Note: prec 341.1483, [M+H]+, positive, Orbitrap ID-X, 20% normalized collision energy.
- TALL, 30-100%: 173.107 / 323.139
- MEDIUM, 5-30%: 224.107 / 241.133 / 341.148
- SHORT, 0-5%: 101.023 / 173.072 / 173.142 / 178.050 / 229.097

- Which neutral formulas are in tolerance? C20H21FN2S (+0.2 ppm), C13H29N2O2PS2 (+0.6 ppm), C15H24F3O3P (-1.4 ppm), C9H18F2N8O4 (-2.6 ppm), C19H20N2O4 (-3.8 ppm); 33 CHNOPSFCl formulas within 5 ppm
- Predicted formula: C19H20N2O4
- MS2 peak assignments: 323.139 C19H19N2O3+; 241.133 C15H17N2O+; 224.107 C15H14NO+; 173.107 C11H13N2+
- Structure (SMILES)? CCc1ccc(C2CC(c3ccco3)=NN2C(=O)CCC(=O)O)cc1
